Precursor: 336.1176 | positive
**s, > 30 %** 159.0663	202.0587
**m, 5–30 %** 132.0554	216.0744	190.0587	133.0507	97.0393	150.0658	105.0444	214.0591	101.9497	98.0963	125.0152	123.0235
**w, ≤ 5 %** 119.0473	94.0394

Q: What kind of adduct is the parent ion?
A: [M+H]+
Q: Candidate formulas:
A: C14H12F3N7 (-0.9 ppm), C15H20ClF2NO3 (+1.0 ppm), C18H22ClNOS (-2.2 ppm), C9H21ClF2N5O2P (+4.1 ppm); 32 CHNOPSFCl formulas within 5 ppm
Q: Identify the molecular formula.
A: C14H12F3N7
Q: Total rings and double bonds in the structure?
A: 11
Q: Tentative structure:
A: CN(c1nccc(C(F)(F)F)n1)C1CN(c2nccnc2C#N)C1
Q: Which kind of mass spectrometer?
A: Orbitrap ID-X
Q: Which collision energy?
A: 60% (normalized)
